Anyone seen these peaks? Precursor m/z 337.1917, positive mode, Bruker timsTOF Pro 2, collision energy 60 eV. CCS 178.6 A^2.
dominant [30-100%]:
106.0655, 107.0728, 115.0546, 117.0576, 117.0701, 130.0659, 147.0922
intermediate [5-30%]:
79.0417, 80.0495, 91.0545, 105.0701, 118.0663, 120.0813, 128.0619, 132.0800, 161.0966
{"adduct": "[M+H]+", "precursor_ion": "C21H25N2O2+", "fragments": "147.0922 C9H11N2+; 130.0659 C9H8N+; 117.0701 C9H9+; 117.0576 C8H7N+; 115.0546 C9H7+; 107.0728 C7H9N+; 106.0655 C7H8N+; 91.0545 C7H7+", "formula": "C21H24N2O2", "rdbe": "11", "groups": "amide, benzene ring, pyridine, pyrrolidine", "smiles": "CC(Oc1ccc2c(c1)CCC2)C(=O)N1CCCC1c1ccccn1"}
